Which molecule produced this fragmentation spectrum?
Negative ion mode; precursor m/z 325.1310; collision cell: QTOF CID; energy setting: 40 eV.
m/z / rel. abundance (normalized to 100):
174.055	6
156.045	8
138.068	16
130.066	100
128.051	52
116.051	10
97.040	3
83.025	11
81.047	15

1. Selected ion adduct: [M-H]-
2. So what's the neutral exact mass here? 326.1379
3. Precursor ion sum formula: C17H17N4O3-
4. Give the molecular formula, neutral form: C17H18N4O3
5. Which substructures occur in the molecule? amide; benzene ring; indole; morpholine
6. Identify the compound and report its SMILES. Cc1nnc(C2COCCN2C(=O)Cc2c[nH]c3ccccc23)o1
